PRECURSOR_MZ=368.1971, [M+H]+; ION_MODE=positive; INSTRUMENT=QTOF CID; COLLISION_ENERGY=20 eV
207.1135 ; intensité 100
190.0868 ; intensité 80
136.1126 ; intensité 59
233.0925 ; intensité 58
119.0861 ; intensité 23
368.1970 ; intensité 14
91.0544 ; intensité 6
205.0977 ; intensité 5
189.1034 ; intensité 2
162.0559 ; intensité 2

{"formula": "C21H25N3O3", "fragments": "233.0925 C12H13N2O3+, 207.1135 C11H15N2O2+, 190.0868 C11H12NO2+, 136.1126 C9H14N+, 119.0861 C9H11+", "groups": "lactam, urea, benzene ring", "smiles": "CC(CNC(=O)NCCCN1C(=O)COc2ccccc21)c1ccccc1"}
